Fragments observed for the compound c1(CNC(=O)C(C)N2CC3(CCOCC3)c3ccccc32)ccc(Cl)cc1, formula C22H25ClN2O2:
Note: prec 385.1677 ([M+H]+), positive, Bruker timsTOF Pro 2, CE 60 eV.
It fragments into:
106.0657	53
118.0656	52
130.0657	485
132.0813	89
143.0737	182
144.0815	340
156.0813	131
157.0892	204
158.0969	192
168.0813	70
170.0971	269
172.1125	130
182.0974	65
184.1124	54
188.1076	138
216.1389	999
